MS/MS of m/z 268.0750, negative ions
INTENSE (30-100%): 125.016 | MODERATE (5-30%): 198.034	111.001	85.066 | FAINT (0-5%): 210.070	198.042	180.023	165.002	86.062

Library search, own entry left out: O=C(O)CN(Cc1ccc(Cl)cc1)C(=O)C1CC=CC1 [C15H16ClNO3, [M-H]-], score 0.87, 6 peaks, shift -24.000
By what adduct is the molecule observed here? [M-H]-
Which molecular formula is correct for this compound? C13H16ClNO3
What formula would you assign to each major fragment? 198.034 C9H9ClNO2-; 125.016 C7H6Cl-; 111.001 C6H4Cl-; 86.062 C4H8NO-; 85.066 C5H9O-
Any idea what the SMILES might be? C(C(=O)O)N(Cc1ccc(Cl)cc1)C(=O)C(C)C
Chemical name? 2-{N-[(4-chlorophenyl)methyl]-2-methylpropanamido}acetic acid
Which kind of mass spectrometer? Bruker timsTOF Pro 2
CE: 40 eV
